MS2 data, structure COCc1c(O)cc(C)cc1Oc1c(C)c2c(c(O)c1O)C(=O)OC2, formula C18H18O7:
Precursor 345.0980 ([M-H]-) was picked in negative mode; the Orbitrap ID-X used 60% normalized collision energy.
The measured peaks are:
Abundant (30-100%)	175.040, 147.045 [C9H7O2-], 44.998 [CHO2-], 135.045 [C8H7O2-], 123.045 [C7H7O2-], 223.075 [C15H11O2-], 226.062 [C14H10O3-]
Less abundant (5-30%)	146.037 [C9H6O2-], 131.050 [C9H7O-], 225.055 [C14H9O3-], 210.068 [C14H10O2-], 267.065 [C16H11O4-]
